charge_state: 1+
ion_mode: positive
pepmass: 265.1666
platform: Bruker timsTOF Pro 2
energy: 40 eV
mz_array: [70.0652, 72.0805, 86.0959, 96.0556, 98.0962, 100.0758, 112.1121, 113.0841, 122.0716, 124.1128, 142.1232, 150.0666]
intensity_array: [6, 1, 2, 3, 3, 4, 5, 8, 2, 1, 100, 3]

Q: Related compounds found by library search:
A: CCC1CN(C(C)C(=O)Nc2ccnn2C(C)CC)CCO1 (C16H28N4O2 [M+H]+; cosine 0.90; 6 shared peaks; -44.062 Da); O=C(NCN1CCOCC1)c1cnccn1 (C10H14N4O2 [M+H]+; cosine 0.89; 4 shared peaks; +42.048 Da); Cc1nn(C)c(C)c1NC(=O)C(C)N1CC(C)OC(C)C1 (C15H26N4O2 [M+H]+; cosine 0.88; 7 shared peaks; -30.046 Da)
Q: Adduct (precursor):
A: [M+H]+
Q: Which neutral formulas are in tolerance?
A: C13H20N4O2 (+2.6 ppm), C12H25ClN2O2 (-4.3 ppm), C13H28OS2 (+4.4 ppm), C8H21ClN8 (+5.9 ppm); 7 CHNOPSFCl formulas within 10 ppm
Q: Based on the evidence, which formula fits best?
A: C13H20N4O2
Q: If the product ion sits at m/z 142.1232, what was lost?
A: C5H5N3O
Q: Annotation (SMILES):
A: CCC1CN(C(C)C(=O)Nc2ncccn2)CCO1
